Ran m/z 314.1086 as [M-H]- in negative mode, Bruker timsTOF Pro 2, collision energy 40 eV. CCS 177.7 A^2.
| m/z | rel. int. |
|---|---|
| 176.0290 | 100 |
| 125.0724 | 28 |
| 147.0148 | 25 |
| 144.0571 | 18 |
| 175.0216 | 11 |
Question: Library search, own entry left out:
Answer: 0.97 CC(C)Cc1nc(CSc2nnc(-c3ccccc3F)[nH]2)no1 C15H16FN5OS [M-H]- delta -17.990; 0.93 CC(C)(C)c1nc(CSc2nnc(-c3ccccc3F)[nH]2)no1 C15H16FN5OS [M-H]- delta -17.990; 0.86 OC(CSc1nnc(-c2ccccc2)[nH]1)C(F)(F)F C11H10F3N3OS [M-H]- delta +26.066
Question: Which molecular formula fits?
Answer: C15H17N5OS
Question: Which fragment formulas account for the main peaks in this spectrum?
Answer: 176.0290 C8H6N3S-, 144.0571 C8H6N3-, 125.0724 C6H9N2O-
Question: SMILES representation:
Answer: CC(C)Cc1nc(CSc2nnc(-c3ccccc3)[nH]2)no1
Question: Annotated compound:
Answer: 5-(2-methylpropyl)-3-{[(5-phenyl-4H-1,2,4-triazol-3-yl)sulfanyl]methyl}-1,2,4-oxadiazole
